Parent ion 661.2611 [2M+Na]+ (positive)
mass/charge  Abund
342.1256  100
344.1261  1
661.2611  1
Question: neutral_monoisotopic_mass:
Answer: 319.1354
Question: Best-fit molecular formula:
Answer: C16H21N3O2S
Question: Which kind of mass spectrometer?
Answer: Bruker timsTOF Pro 2
Question: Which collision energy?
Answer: 20 eV
Question: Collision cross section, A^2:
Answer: 250.6
